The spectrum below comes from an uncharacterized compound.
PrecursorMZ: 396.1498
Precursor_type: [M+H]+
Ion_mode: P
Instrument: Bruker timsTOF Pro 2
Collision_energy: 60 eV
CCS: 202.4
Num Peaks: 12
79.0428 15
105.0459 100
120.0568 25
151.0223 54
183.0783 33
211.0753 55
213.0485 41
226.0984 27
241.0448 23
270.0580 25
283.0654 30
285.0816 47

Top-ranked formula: C20H21N5O2S. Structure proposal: COc1ccc(-n2c(SC3CCCCNC3=O)nnc2-c2ccncc2)cc1.
